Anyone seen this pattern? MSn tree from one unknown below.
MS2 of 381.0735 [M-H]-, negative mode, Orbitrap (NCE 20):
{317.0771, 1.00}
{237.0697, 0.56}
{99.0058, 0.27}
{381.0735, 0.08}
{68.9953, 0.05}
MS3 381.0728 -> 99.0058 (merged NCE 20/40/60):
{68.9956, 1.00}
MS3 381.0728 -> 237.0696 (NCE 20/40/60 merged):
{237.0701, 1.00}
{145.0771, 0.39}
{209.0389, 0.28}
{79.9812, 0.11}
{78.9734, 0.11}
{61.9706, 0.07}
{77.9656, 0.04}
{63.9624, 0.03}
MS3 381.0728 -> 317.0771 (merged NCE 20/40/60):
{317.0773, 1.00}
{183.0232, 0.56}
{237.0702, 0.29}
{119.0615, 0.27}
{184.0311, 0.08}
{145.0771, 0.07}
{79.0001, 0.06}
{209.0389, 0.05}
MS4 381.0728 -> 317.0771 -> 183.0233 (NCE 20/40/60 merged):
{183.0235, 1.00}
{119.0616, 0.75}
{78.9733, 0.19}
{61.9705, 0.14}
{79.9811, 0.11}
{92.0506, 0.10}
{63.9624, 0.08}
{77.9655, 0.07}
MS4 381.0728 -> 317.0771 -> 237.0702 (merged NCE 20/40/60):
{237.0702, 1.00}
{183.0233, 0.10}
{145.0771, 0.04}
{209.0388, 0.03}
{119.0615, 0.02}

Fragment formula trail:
C14H16F3N2O5S- -(C12H14N2O4S)-> C2H2F3O-
C14H16F3N2O5S- -(CHFO2)-> C13H15F2N2O3S- -(C6H8F2O)-> C7H7N2O2S-
C14H16F3N2O5S- -(CHFO2)-> C13H15F2N2O3S- -(C2H2F2O)-> C11H13N2O2S-
Assigned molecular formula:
C14H17F3N2O5S
Tentative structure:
NS(=O)(=O)c1ccc(N2CCCC(OCC(F)(F)F)C2)c(C(=O)O)c1
